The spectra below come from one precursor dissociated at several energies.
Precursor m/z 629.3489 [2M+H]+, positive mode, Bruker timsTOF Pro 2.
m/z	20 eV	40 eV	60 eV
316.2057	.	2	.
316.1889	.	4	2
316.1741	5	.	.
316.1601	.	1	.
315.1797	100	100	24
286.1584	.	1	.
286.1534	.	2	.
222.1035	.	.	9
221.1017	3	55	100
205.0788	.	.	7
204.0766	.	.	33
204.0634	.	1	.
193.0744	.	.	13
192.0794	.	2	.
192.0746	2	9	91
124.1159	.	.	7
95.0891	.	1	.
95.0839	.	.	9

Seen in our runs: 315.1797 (C15H22F3N4+) tops the low-energy scan, 221.1017 (C8H12F3N4+) tops the high-energy scan.
- Exercise: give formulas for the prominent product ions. 315.1797 C15H22F3N4+; 221.1017 C8H12F3N4+; 192.0746 C7H9F3N3+
- Molecular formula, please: C15H21F3N4
- Putative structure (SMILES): C(F)(F)(F)C1CCc2nnc(CNC3CCCC34CC4)n2C1
- State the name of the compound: N-{[6-(trifluoromethyl)-5H,6H,7H,8H-[1,2,4]triazolo[4,3-a]pyridin-3-yl]methyl}spiro[2.4]heptan-4-amine
